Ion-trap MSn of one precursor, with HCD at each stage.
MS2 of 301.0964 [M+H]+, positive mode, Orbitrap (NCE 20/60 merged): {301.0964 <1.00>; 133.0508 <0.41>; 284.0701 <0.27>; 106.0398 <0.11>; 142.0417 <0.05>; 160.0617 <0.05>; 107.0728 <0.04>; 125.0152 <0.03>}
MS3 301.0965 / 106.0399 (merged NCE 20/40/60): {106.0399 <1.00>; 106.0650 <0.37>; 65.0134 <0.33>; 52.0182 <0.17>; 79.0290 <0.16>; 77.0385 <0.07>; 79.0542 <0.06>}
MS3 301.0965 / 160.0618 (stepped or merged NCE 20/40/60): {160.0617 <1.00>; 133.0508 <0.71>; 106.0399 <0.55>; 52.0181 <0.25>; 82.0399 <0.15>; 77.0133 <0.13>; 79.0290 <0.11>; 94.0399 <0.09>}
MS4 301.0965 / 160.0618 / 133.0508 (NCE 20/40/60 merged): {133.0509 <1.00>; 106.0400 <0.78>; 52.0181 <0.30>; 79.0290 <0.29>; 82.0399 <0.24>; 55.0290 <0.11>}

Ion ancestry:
C14H14ClN6+, minus C7H8ClN gives C7H6N5+, minus CHN gives C6H5N4+
Based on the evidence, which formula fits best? C14H13ClN6. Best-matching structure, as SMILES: CNc1nc(Nc2ccc(C)c(Cl)c2)c2nccnc2n1.
